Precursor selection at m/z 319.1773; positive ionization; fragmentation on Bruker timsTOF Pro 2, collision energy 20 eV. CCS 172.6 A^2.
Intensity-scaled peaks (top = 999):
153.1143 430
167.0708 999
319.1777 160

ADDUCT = [M+H]+
FORMULA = C16H22N4O3
SMILES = COC(=O)c1oc(C(C)N2CCC(c3nnc[nH]3)CC2)cc1C
